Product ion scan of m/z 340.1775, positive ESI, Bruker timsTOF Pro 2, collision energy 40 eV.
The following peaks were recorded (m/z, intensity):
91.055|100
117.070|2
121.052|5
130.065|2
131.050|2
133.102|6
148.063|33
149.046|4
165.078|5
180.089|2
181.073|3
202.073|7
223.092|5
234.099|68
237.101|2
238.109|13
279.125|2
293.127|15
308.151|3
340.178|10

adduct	[M+H]+
neutral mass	339.1695
formula	C18H21N5O2
rdbe	11
groups	methoxy; aniline nitrogen; benzene ring; pyrimidine
smiles	CCC(Cc1ccccc1)c1nc(-c2cnc(COC)nc2N)no1
